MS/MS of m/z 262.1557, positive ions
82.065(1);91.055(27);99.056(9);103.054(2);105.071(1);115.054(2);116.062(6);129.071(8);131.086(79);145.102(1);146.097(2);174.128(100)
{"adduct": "[M+H]+", "formula": "C14H19N3O2", "diagnostic_ions": "91.055 = benzyl/tropylium", "rdbe": "7", "smiles": "c1cccc(C2CCN(C(C)C(=O)NC(N)=O)C2)c1", "instrument": "Bruker timsTOF Pro 2", "collision_energy": "40 eV", "ccs": "162.1"}
